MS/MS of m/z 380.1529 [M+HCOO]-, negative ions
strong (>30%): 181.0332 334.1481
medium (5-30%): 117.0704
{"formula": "C18H25NO3S", "fragments": "334.1481 C18H24NO3S-, 181.0332 C9H9O2S-, 117.0704 C9H9-", "groups": "amide, sulfone, benzene ring", "smiles": "CC1CCCC(C)C1NC(=O)C1CCS(=O)(=O)c2ccccc21", "name": "N-(2,6-dimethylcyclohexyl)-1,1-dioxo-3,4-dihydro-2H-1lambda6-benzothiopyran-4-carboxamide", "instrument": "Bruker timsTOF Pro 2", "collision_energy": "stepped 20/40/60 eV", "ccs": "189.0"}
